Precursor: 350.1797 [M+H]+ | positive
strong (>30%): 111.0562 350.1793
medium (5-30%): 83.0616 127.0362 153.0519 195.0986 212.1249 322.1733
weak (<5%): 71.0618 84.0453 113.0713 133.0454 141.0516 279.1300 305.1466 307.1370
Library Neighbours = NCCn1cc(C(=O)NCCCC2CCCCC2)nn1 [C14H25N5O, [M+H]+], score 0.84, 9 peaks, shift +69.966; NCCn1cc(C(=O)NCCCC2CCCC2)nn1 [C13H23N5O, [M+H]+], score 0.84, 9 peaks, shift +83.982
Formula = C17H21F2N5O
Smiles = CC1(Cc2ccc(F)c(F)c2)CCCN1C(=O)c1cn(CCN)nn1
Instrument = Bruker timsTOF Pro 2
Collision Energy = 20/40/60 eV combined
